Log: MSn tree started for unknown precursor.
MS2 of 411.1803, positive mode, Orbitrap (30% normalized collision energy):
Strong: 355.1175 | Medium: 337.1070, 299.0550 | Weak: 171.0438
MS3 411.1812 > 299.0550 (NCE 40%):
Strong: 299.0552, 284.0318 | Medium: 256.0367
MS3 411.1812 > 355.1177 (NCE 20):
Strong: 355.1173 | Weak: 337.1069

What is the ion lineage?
C24H27O6+ -(C8H16)-> C16H11O6+
C24H27O6+ -(C4H8)-> C20H19O6+
Adduct: [M+H-H2O]+
Formula: C24H28O7
Class: 1-benzopyrans
Smiles: COc1c(O)cc2oc3cc(O)c(CC=C(C)C)c(O)c3c(=O)c2c1CCC(C)(C)O
Name: Garcinone d
